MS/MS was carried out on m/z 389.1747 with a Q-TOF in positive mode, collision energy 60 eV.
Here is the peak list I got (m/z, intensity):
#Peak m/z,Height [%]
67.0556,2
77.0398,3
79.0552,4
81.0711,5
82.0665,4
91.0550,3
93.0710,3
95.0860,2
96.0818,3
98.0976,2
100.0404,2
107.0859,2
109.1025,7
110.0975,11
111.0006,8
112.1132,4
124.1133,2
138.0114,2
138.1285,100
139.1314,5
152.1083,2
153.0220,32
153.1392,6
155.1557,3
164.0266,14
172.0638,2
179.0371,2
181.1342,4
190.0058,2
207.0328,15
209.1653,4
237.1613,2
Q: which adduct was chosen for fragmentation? [M+H]+. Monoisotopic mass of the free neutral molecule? 388.1666. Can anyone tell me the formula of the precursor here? C20H26ClN4O2+. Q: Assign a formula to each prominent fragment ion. 207.0328 C10H8ClN2O+; 153.1392 C9H17N2+; 153.0220 C7H6ClN2+; 138.1285 C9H16N+; 111.0006 C6H4Cl+; 110.0975 C7H12N+; 109.1025 C8H13+; 81.0711 C6H9+. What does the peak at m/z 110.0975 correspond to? C7H12N+. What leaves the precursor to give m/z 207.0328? C10H18N2O. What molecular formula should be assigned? C20H25ClN4O2. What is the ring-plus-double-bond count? 10. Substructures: amide; secondary amine; benzene ring; piperidine; aryl chloride. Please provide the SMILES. O=C(CCc1nc(-c2ccc(Cl)cc2)no1)N1CCC2(CCNCC2)CC1.
